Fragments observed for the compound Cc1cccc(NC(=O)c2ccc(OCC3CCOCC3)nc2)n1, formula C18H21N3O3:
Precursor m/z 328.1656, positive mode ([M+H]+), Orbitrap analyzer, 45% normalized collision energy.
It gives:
peak,m/z,Intensität,Zuordnung
1,69.070,6,C5H9+
2,99.080,100,C6H11O+
3,109.076,11,C6H9N2+
4,110.060,21,C6H8NO+
5,122.023,10,C6H4NO2+
6,212.082,13,C12H10N3O+
7,230.093,6,C12H12N3O2+
8,310.155,11,C18H20N3O2+
